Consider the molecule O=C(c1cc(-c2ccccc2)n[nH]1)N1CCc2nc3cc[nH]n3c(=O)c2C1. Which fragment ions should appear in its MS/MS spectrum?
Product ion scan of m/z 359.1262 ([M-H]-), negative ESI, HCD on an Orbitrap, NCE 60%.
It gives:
dominant (above 30% of base peak): 41.998 [CNO-]; 143.061 [C9H7N2-]; 160.051 [C8H6N3O-]
intermediate (5-30%): 162.066 [C8H8N3O-]; 186.066 [C10H8N3O-]; 189.077 [C9H9N4O-]
minor (below 5%): 122.060; 131.037; 132.045; 132.056 [C7H6N3-]; 198.067 [C11H8N3O-]
